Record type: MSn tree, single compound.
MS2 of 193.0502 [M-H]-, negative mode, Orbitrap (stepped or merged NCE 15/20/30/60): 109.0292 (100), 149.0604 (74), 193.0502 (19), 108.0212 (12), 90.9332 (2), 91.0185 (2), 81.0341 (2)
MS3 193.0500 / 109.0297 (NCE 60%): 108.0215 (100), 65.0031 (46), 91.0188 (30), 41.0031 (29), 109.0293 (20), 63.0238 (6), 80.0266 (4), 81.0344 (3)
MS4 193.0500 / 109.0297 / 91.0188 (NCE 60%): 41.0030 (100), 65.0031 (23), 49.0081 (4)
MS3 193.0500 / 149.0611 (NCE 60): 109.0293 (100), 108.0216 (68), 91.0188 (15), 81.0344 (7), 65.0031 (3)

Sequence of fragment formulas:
C10H9O4-, minus C4H4O2 gives C6H5O2-, minus H2O gives C6H3O-
C10H9O4-, minus CO2 gives C9H9O2-
Question: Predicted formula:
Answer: C10H10O4
Question: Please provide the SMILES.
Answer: O1c2ccccc2OCC1(C)C(=O)O
